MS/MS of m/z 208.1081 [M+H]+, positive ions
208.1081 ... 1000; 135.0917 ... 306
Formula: C10H13N3O2
Smiles: O=C(O)c1cc(N2CCCCC2)ncn1
Instrument: Orbitrap ID-X
Collision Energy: NCE 20
